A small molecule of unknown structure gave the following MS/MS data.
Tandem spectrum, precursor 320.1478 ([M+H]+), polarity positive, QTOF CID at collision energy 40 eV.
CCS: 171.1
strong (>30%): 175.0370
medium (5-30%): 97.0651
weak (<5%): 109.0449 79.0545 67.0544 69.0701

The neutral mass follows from [M+H]+ as 320.1478 - 1.0073 = 319.1405 Da.
Mass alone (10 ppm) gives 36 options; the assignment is C15H20F3NO3, error +3.1 ppm, RDBE 5.
Product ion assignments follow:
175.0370 C8H6F3O+, loss of C7H15NO2
97.0651 C6H9O+, loss of C9H12F3NO2
Proposed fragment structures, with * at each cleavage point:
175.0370 *Cc1ccc(OC(F)(F)F)cc1
97.0651 *CC1(*)CCOCC1
We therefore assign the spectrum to OCC1(N(C)Cc2ccc(OC(F)(F)F)cc2)CCOCC1, a compound of formula C15H20F3NO3.
